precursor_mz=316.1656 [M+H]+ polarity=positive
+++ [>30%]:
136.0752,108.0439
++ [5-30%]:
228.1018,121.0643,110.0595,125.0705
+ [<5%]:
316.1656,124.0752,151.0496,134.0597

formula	C17H21N3O3
smiles	C(NC(=O)NCc1cccnc1OCC)c1cccc(OC)c1
name	3-[(2-ETHOXYPYRIDIN-3-YL)METHYL]-1-[(3-METHOXYPHENYL)METHYL]UREA
instrument	Orbitrap ID-X
collision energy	30% (normalized)
